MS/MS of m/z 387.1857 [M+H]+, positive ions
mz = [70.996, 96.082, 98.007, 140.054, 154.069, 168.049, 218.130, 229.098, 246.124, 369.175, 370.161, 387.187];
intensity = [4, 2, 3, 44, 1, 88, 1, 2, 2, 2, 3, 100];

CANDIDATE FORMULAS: C17H27FN4O3S (-0.9 ppm), C17H33ClFO4P (-1.2 ppm), C20H26N4O2S (+2.0 ppm); 92 CHNOPSFCl formulas within 10 ppm
FORMULA: C20H26N4O2S
FRAGMENTS: 168.049 C8H10NOS+, 140.054 C7H10NS+
SMILES: O=C(Nc1ccccc1N1CCC(C(N)=O)CC1)c1sc(C(C)C)nc1C
INSTRUMENT: Bruker timsTOF Pro 2
COLLISION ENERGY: 20/40/60 eV combined
CCS: 196.4
